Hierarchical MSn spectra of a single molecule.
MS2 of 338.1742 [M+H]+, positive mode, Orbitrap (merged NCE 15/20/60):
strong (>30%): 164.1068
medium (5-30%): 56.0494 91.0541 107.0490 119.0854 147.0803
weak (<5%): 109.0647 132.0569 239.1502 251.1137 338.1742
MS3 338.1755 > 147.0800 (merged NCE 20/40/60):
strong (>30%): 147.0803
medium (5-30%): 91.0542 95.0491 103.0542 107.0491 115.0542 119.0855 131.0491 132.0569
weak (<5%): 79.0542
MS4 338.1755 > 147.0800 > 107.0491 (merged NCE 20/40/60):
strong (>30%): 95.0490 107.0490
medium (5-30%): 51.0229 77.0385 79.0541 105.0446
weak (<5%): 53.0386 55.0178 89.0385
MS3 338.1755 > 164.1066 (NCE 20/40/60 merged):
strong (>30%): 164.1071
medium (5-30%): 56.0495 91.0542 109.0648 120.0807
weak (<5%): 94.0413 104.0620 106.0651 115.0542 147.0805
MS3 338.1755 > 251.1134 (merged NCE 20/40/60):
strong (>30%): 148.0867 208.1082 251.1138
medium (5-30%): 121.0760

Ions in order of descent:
C21H24NO3+ -(C11H13NO2)-> C10H11O+ -(C3H4)-> C7H7O+
C21H24NO3+ -(C11H10O2)-> C10H14NO+
{"formula": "C21H23NO3", "smiles": "COc1cccc(C2(NC(=O)C3CCCc4c(O)cccc43)CC2)c1"}
